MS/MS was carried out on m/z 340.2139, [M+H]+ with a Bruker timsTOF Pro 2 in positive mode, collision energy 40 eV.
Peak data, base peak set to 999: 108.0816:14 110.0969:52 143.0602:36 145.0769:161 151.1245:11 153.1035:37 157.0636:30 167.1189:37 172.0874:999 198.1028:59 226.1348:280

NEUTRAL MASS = 339.2059
PRECURSOR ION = C19H26N5O+
FRAGMENTS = 226.1348 C14H16N3+; 172.0874 C10H10N3+; 145.0769 C9H9N2+
FORMULA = C19H25N5O
RDBE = 10
GROUPS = amide, tertiary amine, benzene ring, piperidine, pyrrolidine, pyrimidine
SMILES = c1c(C)ccc2ncnc(N3CCC(N4CCCC4C(N)=O)CC3)c12
NAME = 1-[1-(6-methylquinazolin-4-yl)piperidin-4-yl]pyrrolidine-2-carboxamide
